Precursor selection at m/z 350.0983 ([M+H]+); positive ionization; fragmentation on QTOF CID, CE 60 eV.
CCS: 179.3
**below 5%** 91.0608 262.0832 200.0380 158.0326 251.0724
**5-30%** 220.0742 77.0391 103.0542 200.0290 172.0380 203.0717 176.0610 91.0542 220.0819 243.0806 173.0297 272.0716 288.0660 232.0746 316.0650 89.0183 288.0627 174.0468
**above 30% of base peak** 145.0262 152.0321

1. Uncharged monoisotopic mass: 349.0926
2. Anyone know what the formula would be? C18H14F3NO3
3. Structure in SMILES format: COCc1c(C(=O)Nc2ccc(C(F)(F)F)cc2)oc2ccccc12
